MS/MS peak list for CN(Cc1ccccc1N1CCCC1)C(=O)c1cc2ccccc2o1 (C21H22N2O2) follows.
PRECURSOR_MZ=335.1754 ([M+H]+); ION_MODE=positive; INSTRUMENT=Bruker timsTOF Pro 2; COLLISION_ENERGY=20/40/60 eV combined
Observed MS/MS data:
strong (>30%): 160.1127 [C11H14N+]
medium (5-30%): 91.0543 [C7H7+] 118.0653 [C8H8N+] 145.0288 [C9H5O2+]
weak (<5%): 117.0574 [C8H7N+] 158.0967 [C11H12N+] 188.0709 [C11H10NO2+] 335.1754 [C21H23N2O2+]
Collision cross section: 181.3
